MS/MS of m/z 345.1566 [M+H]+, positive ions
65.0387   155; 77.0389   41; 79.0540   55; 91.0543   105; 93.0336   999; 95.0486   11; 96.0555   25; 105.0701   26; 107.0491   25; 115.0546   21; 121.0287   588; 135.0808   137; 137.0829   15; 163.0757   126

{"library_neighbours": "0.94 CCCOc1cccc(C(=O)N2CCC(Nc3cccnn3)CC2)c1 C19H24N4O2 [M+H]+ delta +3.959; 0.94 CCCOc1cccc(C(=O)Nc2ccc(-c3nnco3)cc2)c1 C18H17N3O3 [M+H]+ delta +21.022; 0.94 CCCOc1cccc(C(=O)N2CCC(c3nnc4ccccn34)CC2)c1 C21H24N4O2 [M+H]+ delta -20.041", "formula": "C17H20N4O4", "smiles": "CCCOc1cccc(C(=O)N2Cc3nnc(C)n3CC2C(=O)O)c1", "instrument": "Bruker timsTOF Pro 2", "collision_energy": "60 eV", "ccs": "188.6"}
